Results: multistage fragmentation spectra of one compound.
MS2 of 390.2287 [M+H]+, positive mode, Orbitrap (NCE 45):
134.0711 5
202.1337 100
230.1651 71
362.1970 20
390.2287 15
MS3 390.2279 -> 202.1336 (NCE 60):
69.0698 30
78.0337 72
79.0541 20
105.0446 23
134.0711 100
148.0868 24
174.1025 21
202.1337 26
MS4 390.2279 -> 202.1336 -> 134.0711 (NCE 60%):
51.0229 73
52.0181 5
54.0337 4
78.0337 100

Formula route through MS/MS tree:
C23H28N5O+ -(C11H12N2O)-> C12H16N3+ -(C5H8)-> C7H8N3+
Give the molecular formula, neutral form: C23H27N5O
Enter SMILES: Cc1nc2ccccc2c(=O)n1CC1CCN(c2cc(C3CCC3)ncn2)CC1
